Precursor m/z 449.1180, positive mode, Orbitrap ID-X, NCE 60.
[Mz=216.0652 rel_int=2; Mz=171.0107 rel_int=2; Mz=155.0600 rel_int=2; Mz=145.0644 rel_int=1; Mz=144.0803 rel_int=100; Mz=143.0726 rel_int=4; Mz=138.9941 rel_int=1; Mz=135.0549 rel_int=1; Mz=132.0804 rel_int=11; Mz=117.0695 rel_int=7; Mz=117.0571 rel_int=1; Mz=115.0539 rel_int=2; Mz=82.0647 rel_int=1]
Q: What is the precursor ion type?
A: [M+H]+
Q: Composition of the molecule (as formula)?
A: C21H24N2O5S2
Q: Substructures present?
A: sulfone, methoxy, secondary amine, benzene ring, indole
Q: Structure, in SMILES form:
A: COc1ccc(S(=O)(=O)C2CS(=O)(=O)CC2NCCc2c[nH]c3ccccc23)cc1
